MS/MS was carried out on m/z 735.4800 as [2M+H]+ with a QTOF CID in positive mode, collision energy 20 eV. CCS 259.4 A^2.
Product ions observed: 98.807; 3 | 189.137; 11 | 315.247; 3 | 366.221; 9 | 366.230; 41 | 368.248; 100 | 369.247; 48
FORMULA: C21H29N5O
FRAGMENTS: 366.230 C21H28N5O+; 189.137 C12H17N2+
SMILES: C(C)C(C)n1ncc(NC(=O)N2CCCN3c4ccccc4CC3C2)c1C
NAME: N-[1-(butan-2-yl)-5-methyl-1H-pyrazol-4-yl]-1H,2H,3H,4H,5H,11H,11aH-[1,4]diazepino[1,2-a]indole-2-carboxamide
